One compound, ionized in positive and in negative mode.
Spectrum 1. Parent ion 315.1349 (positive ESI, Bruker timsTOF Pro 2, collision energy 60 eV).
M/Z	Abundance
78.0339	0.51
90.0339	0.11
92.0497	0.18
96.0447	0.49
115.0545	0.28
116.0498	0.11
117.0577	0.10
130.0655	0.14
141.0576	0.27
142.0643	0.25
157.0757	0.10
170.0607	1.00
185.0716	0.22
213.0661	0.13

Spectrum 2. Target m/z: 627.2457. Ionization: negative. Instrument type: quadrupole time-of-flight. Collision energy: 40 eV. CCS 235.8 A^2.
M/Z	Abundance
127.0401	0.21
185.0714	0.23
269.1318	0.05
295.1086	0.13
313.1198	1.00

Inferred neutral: 314.1276 from 315.1349 as [M+H]+, 314.1265 from 627.2457 as [2M-H]-
formula	C17H18N2O4
fragments	from the [2M-H]- precursor, 313.1198 C17H17N2O4-; 295.1086 C17H15N2O3-; 185.0714 C11H9N2O-; 127.0401 C6H7O3-
name	2,2-dimethyl-3-{[3-(pyridin-2-yloxy)phenyl]carbamoyl}propanoic acid
smiles	CC(C)(CC(=O)Nc1cccc(Oc2ccccn2)c1)C(=O)O
